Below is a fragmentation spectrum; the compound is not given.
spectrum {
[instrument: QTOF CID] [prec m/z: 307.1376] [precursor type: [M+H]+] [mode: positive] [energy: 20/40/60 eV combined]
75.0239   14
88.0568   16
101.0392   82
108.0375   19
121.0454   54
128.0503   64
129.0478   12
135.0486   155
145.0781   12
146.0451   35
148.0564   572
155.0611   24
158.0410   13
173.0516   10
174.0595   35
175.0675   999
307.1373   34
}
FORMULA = C15H16F2N4O
SMILES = NC(=O)C1CC(F)CN1Cc1ccnn1-c1ccc(F)cc1
